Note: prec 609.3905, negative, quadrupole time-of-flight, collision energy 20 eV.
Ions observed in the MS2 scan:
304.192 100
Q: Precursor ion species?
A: [2M-H]-
Q: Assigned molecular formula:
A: C18H27NO3
Q: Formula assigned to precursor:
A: C36H53N2O6-
Q: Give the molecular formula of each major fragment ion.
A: 304.192 C18H26NO3-
